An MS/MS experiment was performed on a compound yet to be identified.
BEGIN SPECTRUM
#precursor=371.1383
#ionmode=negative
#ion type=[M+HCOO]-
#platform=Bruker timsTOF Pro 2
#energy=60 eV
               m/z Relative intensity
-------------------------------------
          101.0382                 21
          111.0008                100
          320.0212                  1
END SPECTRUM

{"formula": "C16H23ClN2O3", "groups": "methoxy; urea; benzene ring; aryl chloride", "smiles": "COCC(NC(=O)NCC1CCOCC1)c1ccc(Cl)cc1", "name": "1-[1-(4-chlorophenyl)-2-methoxyethyl]-3-[(oxan-4-yl)methyl]urea"}
